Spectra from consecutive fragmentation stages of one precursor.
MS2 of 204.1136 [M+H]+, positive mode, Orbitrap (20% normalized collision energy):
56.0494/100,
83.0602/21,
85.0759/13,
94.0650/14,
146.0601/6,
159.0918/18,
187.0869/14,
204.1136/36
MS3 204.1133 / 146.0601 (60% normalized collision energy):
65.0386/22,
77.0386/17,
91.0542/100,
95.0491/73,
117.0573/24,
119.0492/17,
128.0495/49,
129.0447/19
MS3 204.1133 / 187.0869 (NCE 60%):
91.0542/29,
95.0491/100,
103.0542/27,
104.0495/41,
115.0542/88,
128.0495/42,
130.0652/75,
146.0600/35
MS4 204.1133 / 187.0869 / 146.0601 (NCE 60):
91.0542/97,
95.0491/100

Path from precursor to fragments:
C11H14N3O+, minus C2H6N2 gives C9H8NO+
C11H14N3O+, minus H3N gives C11H11N2O+, minus C2H3N gives C9H8NO+
Empirical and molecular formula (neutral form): C11H13N3O. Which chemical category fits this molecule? Azoles / Pyrazoles. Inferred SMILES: Cc1c(N)c(=O)n(-c2ccccc2)n1C. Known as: 4-Aminoantipyrine.
